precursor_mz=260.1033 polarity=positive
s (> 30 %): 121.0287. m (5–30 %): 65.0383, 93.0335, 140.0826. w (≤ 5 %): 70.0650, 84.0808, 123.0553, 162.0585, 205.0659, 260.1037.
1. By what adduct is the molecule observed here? [M+H]+
2. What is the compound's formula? C13H13N3O3
3. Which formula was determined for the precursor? C13H14N3O3+
4. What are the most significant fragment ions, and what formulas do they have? 140.0826 C6H10N3O+; 123.0553 C6H7N2O+; 121.0287 C7H5O2+; 93.0335 C6H5O+; 70.0650 C4H8N+; 65.0383 C5H5+
5. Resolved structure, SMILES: O=C(NC1(c2ncon2)CCC1)c1ccccc1O
6. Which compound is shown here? 2-hydroxy-N-[1-(1,2,4-oxadiazol-3-yl)cyclobutyl]benzamide
7. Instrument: Bruker timsTOF Pro 2
8. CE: 20/40/60 eV combined
9. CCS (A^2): 153.2
